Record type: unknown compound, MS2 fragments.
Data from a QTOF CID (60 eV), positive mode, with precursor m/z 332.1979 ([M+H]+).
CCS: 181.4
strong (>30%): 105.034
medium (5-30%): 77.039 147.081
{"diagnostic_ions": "77.039 = phenyl", "formula": "C18H25N3O3", "rdbe": "8", "groups": "amide; tertiary amine; benzene ring; piperazine", "name": "N-methyl-2-[4-(2-phenyloxolane-2-carbonyl)piperazin-1-yl]acetamide", "smiles": "c1cccc(C2(C(=O)N3CCN(CC(=O)NC)CC3)CCCO2)c1"}
